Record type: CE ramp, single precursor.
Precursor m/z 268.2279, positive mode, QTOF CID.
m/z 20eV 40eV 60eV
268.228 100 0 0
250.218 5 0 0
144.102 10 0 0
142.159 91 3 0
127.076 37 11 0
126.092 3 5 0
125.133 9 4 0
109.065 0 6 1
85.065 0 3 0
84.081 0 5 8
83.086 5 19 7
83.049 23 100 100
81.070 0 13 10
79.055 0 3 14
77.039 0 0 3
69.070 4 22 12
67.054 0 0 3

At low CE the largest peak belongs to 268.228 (C16H30NO2+); by high CE, 83.049 (C5H7O+) is largest.
Question: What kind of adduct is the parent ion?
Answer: [M+H]+
Question: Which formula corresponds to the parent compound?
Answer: C16H29NO2
Question: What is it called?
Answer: N-[(2R)-1-cyclohexylpropan-2-yl]-2-(oxan-4-yl)acetamide
Question: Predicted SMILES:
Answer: CC(CC1CCCCC1)NC(=O)CC1CCOCC1
